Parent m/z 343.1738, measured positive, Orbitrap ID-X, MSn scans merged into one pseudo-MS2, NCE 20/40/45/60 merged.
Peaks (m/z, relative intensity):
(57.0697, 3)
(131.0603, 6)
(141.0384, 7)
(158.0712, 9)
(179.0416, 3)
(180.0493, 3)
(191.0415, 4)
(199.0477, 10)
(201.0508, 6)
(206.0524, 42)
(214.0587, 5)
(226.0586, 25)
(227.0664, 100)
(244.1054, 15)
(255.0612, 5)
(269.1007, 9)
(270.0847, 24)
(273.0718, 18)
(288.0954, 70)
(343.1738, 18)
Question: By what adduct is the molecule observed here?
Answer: [M+H]+
Question: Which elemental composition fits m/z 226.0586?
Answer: C10H7F3N3+
Question: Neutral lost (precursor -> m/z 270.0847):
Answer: C4H11N
Question: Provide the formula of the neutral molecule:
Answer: C16H21F3N4O
Question: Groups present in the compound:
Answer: amide; pyrazole; pyrimidine; trifluoromethyl
Question: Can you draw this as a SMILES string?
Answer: CC(C)CNC(=O)c1cc2nc(C(C)(C)C)cc(C(F)(F)F)n2n1
